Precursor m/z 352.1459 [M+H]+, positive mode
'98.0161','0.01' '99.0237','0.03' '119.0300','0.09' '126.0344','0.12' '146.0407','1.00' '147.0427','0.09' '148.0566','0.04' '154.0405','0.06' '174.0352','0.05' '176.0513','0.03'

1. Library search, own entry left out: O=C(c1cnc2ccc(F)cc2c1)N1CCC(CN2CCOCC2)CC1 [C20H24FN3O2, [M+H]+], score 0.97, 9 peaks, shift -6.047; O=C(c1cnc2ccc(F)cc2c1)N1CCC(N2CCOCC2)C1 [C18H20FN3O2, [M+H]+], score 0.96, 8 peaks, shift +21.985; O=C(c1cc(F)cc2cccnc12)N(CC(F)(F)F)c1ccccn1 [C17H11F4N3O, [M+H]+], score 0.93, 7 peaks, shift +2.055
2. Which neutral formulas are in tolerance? C20H18FN3O2 (+0.9 ppm), C10H19F2N9OS (-4.3 ppm), C15H18F5N3O (+4.6 ppm), C9H20F3N5O6 (+5.9 ppm); 64 CHNOPSFCl formulas within 10 ppm
3. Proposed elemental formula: C20H18FN3O2
4. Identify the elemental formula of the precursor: C20H19FN3O2+
5. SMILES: O=C(c1cnc2ccc(F)cc2c1)N1CCN(c2ccccc2O)CC1
6. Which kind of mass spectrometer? Bruker timsTOF Pro 2
7. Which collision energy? 60 eV
8. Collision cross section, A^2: 190.2
